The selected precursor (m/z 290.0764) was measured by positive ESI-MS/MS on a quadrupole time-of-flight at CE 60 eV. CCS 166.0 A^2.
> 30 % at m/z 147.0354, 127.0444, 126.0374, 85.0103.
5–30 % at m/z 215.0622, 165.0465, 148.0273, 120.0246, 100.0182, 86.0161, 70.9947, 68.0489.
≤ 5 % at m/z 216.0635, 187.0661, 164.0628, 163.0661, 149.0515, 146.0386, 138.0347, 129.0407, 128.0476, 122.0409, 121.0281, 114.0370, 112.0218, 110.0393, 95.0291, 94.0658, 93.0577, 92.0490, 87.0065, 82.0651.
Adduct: [M+H]+
Formula: C14H12FN3OS
Groups: benzene ring, thiazole, pyrimidine, aryl fluoride
Smiles: Cc1nc(C)c(Cn2cnc3cc(F)ccc3c2=O)s1
